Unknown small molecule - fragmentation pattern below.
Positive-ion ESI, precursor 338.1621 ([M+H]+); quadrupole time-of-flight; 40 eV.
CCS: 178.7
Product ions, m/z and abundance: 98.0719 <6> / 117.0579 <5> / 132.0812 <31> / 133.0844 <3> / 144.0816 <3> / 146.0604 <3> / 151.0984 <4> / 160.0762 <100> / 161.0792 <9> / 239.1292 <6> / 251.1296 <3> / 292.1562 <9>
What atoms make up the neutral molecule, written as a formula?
C18H19N5O2
Q: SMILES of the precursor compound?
Cc1cc(NC(=O)C2CC(=O)N(C)c3ccccc32)nn1CCC#N
